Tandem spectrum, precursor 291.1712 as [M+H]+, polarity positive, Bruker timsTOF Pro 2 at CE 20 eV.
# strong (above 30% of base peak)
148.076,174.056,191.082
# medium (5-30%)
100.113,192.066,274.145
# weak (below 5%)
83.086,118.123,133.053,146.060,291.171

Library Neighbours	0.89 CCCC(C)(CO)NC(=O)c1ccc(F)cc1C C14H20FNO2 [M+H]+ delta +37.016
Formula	C16H22N2O3
Smiles	CCCC(C)(CO)NC(=O)c1cc2cc(OC)ccc2[nH]1
